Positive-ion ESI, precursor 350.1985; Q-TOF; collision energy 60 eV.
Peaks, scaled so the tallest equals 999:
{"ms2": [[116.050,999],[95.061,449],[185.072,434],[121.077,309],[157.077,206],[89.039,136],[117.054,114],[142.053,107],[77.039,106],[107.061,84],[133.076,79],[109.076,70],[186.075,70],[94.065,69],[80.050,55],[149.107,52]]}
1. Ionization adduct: [M+H]+
2. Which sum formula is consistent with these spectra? C20H23N5O
3. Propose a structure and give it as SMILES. Cn1nc(-c2ccccc2)cc1C(=O)N1CCC(c2ccnn2C)CC1
